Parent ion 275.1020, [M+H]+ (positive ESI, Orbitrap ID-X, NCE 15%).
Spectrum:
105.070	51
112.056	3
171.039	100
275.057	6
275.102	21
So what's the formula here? C15H15FN2S. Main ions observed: 171.039 C7H8FN2S+; 112.056 C6H7FN+; 105.070 C8H9+. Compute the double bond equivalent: 9. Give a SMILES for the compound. CC(NC(=S)Nc1ccc(F)cc1)c1ccccc1. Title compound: N-(4-fluorophenyl)-N'-(1-phenylethyl)thiourea.
